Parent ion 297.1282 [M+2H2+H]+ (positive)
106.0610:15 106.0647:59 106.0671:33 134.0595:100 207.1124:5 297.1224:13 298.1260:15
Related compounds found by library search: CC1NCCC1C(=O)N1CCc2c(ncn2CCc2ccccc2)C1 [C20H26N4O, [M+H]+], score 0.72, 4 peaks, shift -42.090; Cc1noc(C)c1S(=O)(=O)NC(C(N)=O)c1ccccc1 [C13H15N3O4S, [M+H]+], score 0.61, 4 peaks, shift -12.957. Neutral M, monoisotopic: 292.0882. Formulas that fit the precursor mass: C12H13FN6S (-3.5 ppm), C10H16N2O8 (-3.6 ppm), C14H16N2O3S (+5.0 ppm), C17H12F4 (+7.2 ppm), C11H18ClFN4S (-9.8 ppm); 49 CHNOPSFCl formulas within 10 ppm. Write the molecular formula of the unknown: C14H16N2O3S. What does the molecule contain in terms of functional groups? amide, methoxy, benzene ring, thiazole. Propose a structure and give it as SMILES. c1(OC)cc(OC)cc(N(C)C(=O)c2scnc2C)c1. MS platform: Bruker timsTOF Pro 2. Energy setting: 20 eV. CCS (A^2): 176.1.
